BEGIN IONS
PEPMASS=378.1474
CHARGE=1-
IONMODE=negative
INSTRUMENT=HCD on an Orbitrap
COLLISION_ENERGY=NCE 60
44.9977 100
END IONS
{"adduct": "[M+HCOO]-", "candidate_formulas": "C17H20FN3O3 (+1.0 ppm), C10H26ClFN5O2P (-1.4 ppm), C13H24F4NO2P (+3.4 ppm), C15H25FNO4P (-4.0 ppm), C20H19N3O2 (+4.4 ppm); 24 CHNOPSFCl formulas within 5 ppm", "formula": "C17H20FN3O3", "precursor_ion": "C18H21FN3O5-", "rdbe": "9", "class": "Organoheterocyclic compounds > Quinolines and derivatives > Quinoline carboxylic acids", "groups": "carboxylic acid, tertiary amine, aniline nitrogen, benzene ring, pyridine, piperazine, aryl fluoride", "smiles": "n1(CC)cc(C(=O)O)c(=O)c2cc(F)c(N3CCN(C)CC3)cc21", "name": "Pefloxacin"}
